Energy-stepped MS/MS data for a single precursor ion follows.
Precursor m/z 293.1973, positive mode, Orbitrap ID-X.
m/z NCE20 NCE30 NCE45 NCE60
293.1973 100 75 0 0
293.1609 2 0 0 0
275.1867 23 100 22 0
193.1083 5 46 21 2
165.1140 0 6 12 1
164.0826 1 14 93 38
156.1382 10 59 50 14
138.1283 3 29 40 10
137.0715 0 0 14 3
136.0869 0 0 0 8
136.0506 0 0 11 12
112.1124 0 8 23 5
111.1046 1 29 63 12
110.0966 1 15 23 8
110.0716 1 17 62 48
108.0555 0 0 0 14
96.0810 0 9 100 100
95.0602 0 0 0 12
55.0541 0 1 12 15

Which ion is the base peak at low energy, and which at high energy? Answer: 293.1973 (C15H25N4O2+) and 96.0810 (C6H10N+), respectively.
ADDUCT	[M+H]+
FORMULA	C15H24N4O2
SMILES	Cn1cc(N2CCC(N3CCC(O)C(C)(C)C3)C2=O)cn1
